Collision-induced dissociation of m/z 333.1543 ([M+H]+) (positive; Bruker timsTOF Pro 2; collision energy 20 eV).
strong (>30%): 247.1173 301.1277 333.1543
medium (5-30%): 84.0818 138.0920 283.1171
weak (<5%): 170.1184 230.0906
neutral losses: CH4O (methanol) to 301.1277
formula: C14H19F3N4O2
smiles: COCCC(=O)N1CCC(Nc2ccc(C(F)(F)F)nn2)CC1
